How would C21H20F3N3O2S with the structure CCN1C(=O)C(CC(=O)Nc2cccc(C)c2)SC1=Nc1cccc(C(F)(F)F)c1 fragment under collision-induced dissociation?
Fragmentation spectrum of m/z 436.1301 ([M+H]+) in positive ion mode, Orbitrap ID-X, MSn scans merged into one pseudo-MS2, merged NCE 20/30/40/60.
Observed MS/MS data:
m=55.018;h=66 <C3H3O+>
m=59.990;h=59 <CH2NS+>
m=88.021;h=42 <C3H6NS+>
m=91.054;h=78 <C7H7+>
m=160.076;h=48 <C10H10NO+>
m=162.052;h=49
m=188.070;h=100 <C11H10NO2+>
m=249.067;h=62 <C10H12F3N2S+>
m=273.030;h=48 <C11H8F3N2OS+>
m=301.062;h=78 <C13H12F3N2OS+>
m=329.056;h=59 <C14H12F3N2O2S+>
m=436.129;h=46 <C21H21F3N3O2S+>
